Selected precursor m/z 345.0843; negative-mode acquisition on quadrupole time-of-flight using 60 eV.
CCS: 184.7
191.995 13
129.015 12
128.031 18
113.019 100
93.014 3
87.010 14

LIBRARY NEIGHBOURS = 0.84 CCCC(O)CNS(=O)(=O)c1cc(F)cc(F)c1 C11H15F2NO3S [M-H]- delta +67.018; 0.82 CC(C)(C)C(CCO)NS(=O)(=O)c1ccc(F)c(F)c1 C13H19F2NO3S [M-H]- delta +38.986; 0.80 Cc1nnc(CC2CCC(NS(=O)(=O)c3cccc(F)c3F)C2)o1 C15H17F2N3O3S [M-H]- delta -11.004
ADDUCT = [M-H]-
CANDIDATE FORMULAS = C13H16F2N4O3S (+1.3 ppm), C24H11FN2 (+2.7 ppm), C14H19ClN2O6 (-4.6 ppm), C10H15ClF4N6O (-4.7 ppm); 102 CHNOPSFCl formulas within 10 ppm
FORMULA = C13H16F2N4O3S
FRAGMENTS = 191.995 C6H4F2NO2S-
SMILES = CCC(O)Cn1cc(CNS(=O)(=O)c2ccc(F)c(F)c2)nn1
